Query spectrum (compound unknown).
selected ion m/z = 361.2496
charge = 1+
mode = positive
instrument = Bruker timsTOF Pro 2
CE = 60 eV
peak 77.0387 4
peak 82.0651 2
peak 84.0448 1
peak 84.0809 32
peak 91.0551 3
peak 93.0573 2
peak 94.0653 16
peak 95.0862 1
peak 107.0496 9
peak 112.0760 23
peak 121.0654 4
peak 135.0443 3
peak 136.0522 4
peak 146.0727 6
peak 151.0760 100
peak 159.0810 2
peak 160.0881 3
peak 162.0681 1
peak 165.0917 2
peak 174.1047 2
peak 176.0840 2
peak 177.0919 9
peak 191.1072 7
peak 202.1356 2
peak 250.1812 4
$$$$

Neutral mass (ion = [M+H]+): 361.2496 - 1.0073 = 360.2423 Da.
Tolerance 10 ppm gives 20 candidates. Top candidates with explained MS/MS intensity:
C21H32N2O3 +2.9 ppm, 95%
C16H33ClN6O +5.2 ppm, 82%
C15H33N6O2P +5.7 ppm, 88%
C14H29FN8O2 +7.1 ppm, 89%
C16H30F2N6O -7.2 ppm, 43%
The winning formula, C21H32N2O3, shows a +2.9 ppm deviation and RDBE 7.
Candidate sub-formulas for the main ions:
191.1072 C12H15O2+, loss of C9H18N2O
177.0919 C11H13O2+, loss of C10H20N2O
151.0760 C9H11O2+, loss of C12H22N2O
146.0727 C10H10O+, loss of C11H23N2O2
136.0522 C8H8O2+, loss of C13H25N2O
112.0760 C6H10NO+, loss of C15H23NO2
107.0496 C7H7O+, loss of C14H26N2O2; hydroxybenzyl
94.0653 C6H8N+, loss of C15H25NO3
84.0809 C5H10N+, loss of C16H23NO3; tetrahydropyridinium (piperidine type)
Give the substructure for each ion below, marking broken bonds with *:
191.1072 *CC(*)CCc1ccc(OC)c(OC)c1
177.0919 *C(*)CCc1ccc(OC)c(OC)c1
151.0760 *Cc1ccc(OC)c(OC)c1
136.0522 *c1ccc(OC)c(OC)c1
Everything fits COc1ccc(CCC2CCCCN2C(=O)C2CCNCC2)cc1OC, a C21H32N2O3 molecule.
